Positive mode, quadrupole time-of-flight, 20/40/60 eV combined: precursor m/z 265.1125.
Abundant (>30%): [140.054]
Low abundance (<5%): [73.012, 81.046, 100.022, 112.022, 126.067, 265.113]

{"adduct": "[M+H]+", "neutral_mass": "264.1045", "candidate_formulas": "C12H16N4OS (+2.8 ppm), C17H13FN2 (-4.0 ppm), C11H21ClN2OS (-4.1 ppm), C10H18FN2O3P (+5.0 ppm), C14H14F2N2O (-8.3 ppm); 21 CHNOPSFCl formulas within 10 ppm", "formula": "C12H16N4OS", "fragments": "140.054 C7H10NS+, 126.067 C5H8N3O+, 100.022 C4H6NS+", "smiles": "Cc1csc(C(C)(C)NC(=O)Cn2cccn2)n1"}
